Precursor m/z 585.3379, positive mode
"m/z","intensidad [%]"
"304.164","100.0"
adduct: [2M+Na]+
formula: C14H23N3O3
rdbe: 5
instrument: Bruker timsTOF Pro 2
collision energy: 20 eV
ccs: 256.6
